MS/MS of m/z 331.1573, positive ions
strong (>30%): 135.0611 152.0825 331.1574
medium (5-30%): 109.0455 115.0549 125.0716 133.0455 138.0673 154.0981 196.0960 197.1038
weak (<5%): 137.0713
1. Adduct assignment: [M+H]+
2. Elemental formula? C17H19FN4O2
3. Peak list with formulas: 197.1038 C8H13N4O2+, 196.0960 C8H12N4O2+, 135.0611 C9H8F+, 133.0455 C9H6F+, 109.0455 C7H6F+
4. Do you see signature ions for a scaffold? 109.0455 = fluorobenzyl
5. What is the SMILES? Cn1nc(O)c2c1CN(C(=O)NC1CCc3cc(F)ccc31)CC2
6. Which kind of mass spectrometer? Bruker timsTOF Pro 2
7. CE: 20/40/60 eV combined
8. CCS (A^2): 179.0
